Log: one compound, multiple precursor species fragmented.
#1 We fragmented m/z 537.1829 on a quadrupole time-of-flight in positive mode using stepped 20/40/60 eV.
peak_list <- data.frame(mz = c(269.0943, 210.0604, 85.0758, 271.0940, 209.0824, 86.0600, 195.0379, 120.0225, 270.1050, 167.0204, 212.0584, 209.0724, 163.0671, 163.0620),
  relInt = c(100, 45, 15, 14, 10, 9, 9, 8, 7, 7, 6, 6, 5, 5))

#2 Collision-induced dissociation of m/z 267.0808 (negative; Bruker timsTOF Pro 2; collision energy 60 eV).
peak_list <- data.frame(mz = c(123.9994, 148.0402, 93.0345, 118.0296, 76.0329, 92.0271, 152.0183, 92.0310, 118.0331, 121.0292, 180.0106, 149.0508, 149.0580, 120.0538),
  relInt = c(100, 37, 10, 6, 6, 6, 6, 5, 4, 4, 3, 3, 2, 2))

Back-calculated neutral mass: 268.0878 from 537.1829 as [2M+H]+; 268.0881 from 267.0808 as [M-H]-.
- Give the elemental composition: C12H16N2O3S
- Fragment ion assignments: from the [M-H]- precursor, 152.0183 C7H6NOS-, 123.9994 C6H4OS-, 118.0296 C7H4NO-, 76.0329 C6H4-
- Please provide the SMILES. CC(=O)NCCNC(=O)c1ccc(S(C)=O)cc1
- Best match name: N-{2-[(4-methanesulfinylphenyl)formamido]ethyl}acetamide
